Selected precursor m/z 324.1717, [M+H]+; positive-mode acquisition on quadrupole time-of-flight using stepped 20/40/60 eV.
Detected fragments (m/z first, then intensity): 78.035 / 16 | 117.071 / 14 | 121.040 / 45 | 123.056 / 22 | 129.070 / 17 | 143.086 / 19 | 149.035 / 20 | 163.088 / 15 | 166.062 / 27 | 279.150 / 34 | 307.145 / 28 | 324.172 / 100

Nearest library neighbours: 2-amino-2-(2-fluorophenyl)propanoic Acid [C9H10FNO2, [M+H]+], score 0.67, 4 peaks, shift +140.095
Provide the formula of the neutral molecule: C19H21N3O2
What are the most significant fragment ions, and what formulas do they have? 307.145 C19H19N2O2+; 279.150 C18H19N2O+; 121.040 C6H5N2O+
Name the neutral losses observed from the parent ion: H3N (ammonia) to 307.145; CH3NO (formamide (or NH3 + CO)) to 279.150
Please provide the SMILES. N(C(=O)c1ccc(C(N)=O)nc1)C1CCc2ccc(C(C)C)cc21
Which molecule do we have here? N5-[6-(propan-2-yl)-2,3-dihydro-1H-inden-1-yl]pyridine-2,5-dicarboxamide
